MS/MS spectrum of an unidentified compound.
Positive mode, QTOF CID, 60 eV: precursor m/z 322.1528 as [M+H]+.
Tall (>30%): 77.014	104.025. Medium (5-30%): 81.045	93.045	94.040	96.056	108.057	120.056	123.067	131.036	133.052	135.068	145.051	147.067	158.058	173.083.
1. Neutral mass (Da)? 321.1450
2. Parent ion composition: C15H16N9+
3. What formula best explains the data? C15H15N9
4. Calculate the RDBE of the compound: 13
5. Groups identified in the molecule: nitrile; piperazine
6. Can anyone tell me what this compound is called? 5-(4-{2-methyl-[1,2,4]triazolo[1,5-a]pyrazin-5-yl}piperazin-1-yl)pyrazine-2-carbonitrile
7. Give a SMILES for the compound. c1(C#N)cnc(N2CCN(c3cncc4nc(C)nn34)CC2)cn1
